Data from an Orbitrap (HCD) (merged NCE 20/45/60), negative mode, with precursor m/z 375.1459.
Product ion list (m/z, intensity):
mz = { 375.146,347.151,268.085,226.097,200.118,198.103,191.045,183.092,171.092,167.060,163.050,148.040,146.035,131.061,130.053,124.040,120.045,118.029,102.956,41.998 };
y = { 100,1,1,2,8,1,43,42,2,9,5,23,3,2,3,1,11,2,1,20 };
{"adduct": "[M-H]-", "neutral_mass": "376.1535", "precursor_ion": "C21H19N4O3-", "fragments": "191.045 C9H7N2O3-; 183.092 C12H11N2-; 148.040 C8H6NO2-", "diagnostic_ions": "41.998 = cyanate", "formula": "C21H20N4O3", "rdbe": "14", "groups": "amide, lactam, benzene ring, piperidine, imidazole", "smiles": "C(=O)(c1ccc2c(c1)NC(=O)CO2)N1CCCCC1c1nc2ccccc2[nH]1"}
